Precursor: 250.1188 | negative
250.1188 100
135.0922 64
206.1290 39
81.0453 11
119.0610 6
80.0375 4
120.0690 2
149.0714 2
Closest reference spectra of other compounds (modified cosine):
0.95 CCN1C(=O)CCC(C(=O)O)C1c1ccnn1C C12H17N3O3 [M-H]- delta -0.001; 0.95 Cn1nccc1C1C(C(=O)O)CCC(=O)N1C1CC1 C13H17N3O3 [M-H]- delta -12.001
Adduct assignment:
[M-H]-
Give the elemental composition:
C12H17N3O3
Which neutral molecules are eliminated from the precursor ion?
CO2 (carbon dioxide) to 206.1290
Annotated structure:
CCN1C(=O)CCC(C(=O)O)C1c1nccn1C
Which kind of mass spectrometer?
Orbitrap ID-X
Collision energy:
NCE 20/30/60 merged
